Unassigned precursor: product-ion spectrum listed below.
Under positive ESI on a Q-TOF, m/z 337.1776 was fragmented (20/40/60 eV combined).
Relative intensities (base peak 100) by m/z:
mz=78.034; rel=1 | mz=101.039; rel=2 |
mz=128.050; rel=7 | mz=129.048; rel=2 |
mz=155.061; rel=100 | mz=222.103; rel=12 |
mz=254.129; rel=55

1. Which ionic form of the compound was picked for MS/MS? [M+H]+
2. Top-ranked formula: C18H20N6O
3. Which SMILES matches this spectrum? COC1CC(c2nncn2C)N(Cc2cn3ccccc3c2C#N)C1
